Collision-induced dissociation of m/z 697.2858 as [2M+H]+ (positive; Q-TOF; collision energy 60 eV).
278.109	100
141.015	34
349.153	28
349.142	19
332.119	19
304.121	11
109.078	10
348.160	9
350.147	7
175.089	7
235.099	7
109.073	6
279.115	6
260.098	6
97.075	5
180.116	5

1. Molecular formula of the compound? C17H18F2N4O2
2. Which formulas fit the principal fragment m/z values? 260.098 C14H12F2N3+; 141.015 C7H3F2O+; 97.075 C5H9N2+
3. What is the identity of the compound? (3R,4S)-1-(2,6-difluorobenzoyl)-4-(1,5-dimethyl-1H-pyrazol-4-yl)pyrrolidine-3-carboxamide
4. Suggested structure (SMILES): Cc1c(C2CN(C(=O)c3c(F)cccc3F)CC2C(N)=O)cnn1C
